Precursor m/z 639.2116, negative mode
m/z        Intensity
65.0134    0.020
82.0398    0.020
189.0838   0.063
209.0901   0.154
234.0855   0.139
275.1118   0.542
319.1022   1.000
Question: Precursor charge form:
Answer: [2M-H]-
Question: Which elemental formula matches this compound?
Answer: C12H15F3N4O3
Question: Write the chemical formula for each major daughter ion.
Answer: 319.1022 C12H14F3N4O3-
Question: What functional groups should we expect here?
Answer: carboxylic acid, amide, tertiary amine, piperidine, pyrazole, trifluoromethyl
Question: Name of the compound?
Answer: 3-[1-(2,2,2-trifluoroethyl)piperidine-3-amido]-1H-pyrazole-5-carboxylic acid
Question: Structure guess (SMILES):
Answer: O=C(O)c1cc(NC(=O)C2CCCN(CC(F)(F)F)C2)n[nH]1
Question: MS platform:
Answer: Bruker timsTOF Pro 2
Question: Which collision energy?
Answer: 40 eV
Question: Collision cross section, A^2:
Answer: 262.4
